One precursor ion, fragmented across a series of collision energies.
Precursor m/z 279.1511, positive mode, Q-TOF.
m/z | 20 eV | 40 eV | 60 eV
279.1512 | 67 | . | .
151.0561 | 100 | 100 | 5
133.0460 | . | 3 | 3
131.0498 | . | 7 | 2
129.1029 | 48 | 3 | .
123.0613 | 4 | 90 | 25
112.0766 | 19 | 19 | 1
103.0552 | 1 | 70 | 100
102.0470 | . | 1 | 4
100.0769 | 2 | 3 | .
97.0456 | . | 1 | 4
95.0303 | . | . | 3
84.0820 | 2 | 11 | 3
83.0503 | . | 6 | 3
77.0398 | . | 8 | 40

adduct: [M+H]+
formula: C15H19FN2O2
smiles: CC1CNCC1C(=O)NC1CCOc2c(F)cccc21
